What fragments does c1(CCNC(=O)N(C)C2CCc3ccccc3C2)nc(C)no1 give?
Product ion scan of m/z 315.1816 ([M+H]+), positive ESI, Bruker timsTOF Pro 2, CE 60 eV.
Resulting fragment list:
91.055	100
103.055	3
115.055	9
116.062	21
128.062	4
129.070	17
131.086	58
